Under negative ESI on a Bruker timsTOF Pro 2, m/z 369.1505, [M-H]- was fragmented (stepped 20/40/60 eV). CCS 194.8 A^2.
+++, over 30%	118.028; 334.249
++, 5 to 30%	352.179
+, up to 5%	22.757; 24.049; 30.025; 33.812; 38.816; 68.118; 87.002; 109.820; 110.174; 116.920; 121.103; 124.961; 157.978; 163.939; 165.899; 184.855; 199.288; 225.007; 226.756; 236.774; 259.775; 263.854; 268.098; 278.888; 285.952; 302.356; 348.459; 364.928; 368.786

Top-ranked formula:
C18H22N6OS
Structural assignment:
CCc1cc2c(NCC3CC(=O)N(C)C3c3cnn(C)c3)ncnc2s1
